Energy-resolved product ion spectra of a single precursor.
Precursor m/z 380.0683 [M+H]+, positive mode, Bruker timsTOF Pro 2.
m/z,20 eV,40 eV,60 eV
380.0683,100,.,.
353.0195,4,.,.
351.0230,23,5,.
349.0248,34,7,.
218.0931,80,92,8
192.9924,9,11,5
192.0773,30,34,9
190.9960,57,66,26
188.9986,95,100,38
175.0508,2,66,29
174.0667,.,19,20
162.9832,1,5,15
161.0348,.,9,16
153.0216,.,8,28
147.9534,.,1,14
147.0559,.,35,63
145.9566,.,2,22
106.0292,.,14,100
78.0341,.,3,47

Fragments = 349.0248 C15H11Cl2N4O2+, 218.0931 C11H12N3O2+, 192.0773 C9H10N3O2+, 188.9986 C7H7Cl2N2+, 175.0508 C9H7N2O2+, 174.0667 C9H8N3O+, 162.9832 C5H5Cl2N2+, 161.0348 C8H5N2O2+
Formula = C16H15Cl2N5O2
Smiles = Cc1cc(C(=O)NCCNc2ncc(Cl)cc2Cl)c2c(C)noc2n1
Name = N-{2-[(3,5-dichloropyridin-2-yl)amino]ethyl}-3,6-dimethyl-[1,2]oxazolo[5,4-b]pyridine-4-carboxamide
